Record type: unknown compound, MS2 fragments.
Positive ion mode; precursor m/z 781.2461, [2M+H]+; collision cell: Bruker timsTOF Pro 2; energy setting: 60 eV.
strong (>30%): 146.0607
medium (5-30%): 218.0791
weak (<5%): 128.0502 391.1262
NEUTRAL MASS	390.1191
PRECURSOR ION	C40H35F6N4O6+
FRAGMENTS	218.0791 C10H11F3NO+
FORMULA	C20H17F3N2O3
SMILES	O=C1CC(C(=O)N2CCCc3cc(OC(F)(F)F)ccc32)c2ccccc2N1
